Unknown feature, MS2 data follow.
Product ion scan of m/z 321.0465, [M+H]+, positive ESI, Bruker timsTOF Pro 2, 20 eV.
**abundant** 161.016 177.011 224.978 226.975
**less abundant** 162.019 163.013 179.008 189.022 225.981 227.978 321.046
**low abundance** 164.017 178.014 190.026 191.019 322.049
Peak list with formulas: 224.978 C10H6ClO2S+, 161.016 C10H6Cl+
Fragment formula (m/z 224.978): C10H6ClO2S+
What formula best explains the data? C15H13ClN2O2S
How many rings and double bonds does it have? 10
Any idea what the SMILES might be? Cc1cc(C)n(S(=O)(=O)c2ccc(Cl)c3ccccc23)n1
